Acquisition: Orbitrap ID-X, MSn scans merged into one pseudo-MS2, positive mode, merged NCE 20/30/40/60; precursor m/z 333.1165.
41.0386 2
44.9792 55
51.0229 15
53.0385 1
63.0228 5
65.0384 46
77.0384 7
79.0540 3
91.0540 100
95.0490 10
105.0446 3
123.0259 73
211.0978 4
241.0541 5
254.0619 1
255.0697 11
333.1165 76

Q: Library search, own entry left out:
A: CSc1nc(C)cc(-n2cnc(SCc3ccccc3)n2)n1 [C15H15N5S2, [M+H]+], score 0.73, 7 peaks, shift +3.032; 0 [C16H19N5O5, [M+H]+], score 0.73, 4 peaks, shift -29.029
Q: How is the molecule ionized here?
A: [M+H]+
Q: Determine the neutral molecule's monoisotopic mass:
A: 332.1096
Q: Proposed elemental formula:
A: C19H16N4S
Q: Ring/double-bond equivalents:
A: 14
Q: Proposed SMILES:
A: S=c1c2c(-c3ccccc3)nn(C)c2cnn1Cc1ccccc1
